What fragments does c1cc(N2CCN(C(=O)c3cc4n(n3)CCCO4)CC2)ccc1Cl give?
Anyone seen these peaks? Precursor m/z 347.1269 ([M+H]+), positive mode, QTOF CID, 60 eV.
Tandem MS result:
strong (>30%): 151.051 [C7H7N2O2+]
medium (5-30%): 95.024 [C4H3N2O+] 68.014 [C3H2NO+] 93.045 [C5H5N2+]
weak (<5%): 123.019 [C5H3N2O2+] 123.056 [C6H7N2O+] 111.019 [C4H3N2O2+]
